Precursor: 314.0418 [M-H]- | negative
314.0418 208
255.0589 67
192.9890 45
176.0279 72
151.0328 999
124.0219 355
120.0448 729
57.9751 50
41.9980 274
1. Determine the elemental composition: C15H13N3OS2
2. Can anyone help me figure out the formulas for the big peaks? 192.9890 C8H5N2S2-, 151.0328 C7H7N2S-, 124.0219 C6H6NS-, 120.0448 C7H6NO-, 57.9751 CNS-, 41.9980 CNO-
3. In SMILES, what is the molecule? Cc1sc(NC(=S)NC(=O)c2ccccc2)c(C#N)c1C
4. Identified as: N-benzoyl-N'-(3-cyano-4,5-dimethyl-2-thienyl)thiourea
5. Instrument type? Orbitrap ID-X
6. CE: stepped or merged NCE 15/20/60
